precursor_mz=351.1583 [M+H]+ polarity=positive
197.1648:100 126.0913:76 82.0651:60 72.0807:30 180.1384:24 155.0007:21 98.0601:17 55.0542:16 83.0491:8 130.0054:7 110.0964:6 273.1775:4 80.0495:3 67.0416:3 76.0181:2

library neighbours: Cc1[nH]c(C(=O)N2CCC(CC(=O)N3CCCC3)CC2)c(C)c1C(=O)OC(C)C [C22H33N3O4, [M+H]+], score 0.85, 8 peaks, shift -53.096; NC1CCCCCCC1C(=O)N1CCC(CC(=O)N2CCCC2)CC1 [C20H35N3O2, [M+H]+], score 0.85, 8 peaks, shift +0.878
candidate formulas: C17H23ClN4O2 (+0.2 ppm), C10H23ClN10S (-1.8 ppm), C12H23ClF4N4O (+3.9 ppm); 36 CHNOPSFCl formulas within 5 ppm
formula: C17H23ClN4O2
fragments: 197.1648 C11H21N2O+; 180.1384 C11H18NO+; 126.0913 C7H12NO+; 82.0651 C5H8N+; 72.0807 C4H10N+
smiles: O=C(CC1CCN(C(=O)Nc2cc(Cl)ccn2)CC1)N1CCCC1
instrument: Orbitrap ID-X, MSn scans merged into one pseudo-MS2
collision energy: merged NCE 15/20/40/60
